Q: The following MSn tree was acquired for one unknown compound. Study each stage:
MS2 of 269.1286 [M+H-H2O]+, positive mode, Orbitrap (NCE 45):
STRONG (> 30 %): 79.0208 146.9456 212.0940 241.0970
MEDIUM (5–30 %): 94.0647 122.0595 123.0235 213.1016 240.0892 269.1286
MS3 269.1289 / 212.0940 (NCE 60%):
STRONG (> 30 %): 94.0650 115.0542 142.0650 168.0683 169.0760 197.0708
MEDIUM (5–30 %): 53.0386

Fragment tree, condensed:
C16H17N2O2+, minus C3H5O gives C13H12N2O+
{"formula": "C16H18N2O3", "smiles": "CCOc1ccc(C(=O)Nc2c(C)ccn(C)c2=O)cc1"}
